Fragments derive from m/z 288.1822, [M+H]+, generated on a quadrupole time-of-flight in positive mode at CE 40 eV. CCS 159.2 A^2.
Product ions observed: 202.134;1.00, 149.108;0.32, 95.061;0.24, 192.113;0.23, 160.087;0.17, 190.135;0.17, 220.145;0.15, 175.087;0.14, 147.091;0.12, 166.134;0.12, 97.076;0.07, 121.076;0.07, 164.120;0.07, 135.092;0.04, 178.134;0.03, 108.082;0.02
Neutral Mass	287.1746
Precursor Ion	C15H22N5O+
Fragments	202.134 C12H16N3+, 192.113 C10H14N3O+, 160.087 C9H10N3+, 149.108 C9H13N2+, 95.061 C5H7N2+
Formula	C15H21N5O
Rdbe	8
Groups	amide, piperidine, imidazole, pyrazole
Smiles	Cc1cc(C2CCCN(C(=O)CCn3ccnc3)C2)n[nH]1
Name	3-(1H-imidazol-1-yl)-1-[3-(5-methyl-1H-pyrazol-3-yl)piperidin-1-yl]propan-1-one
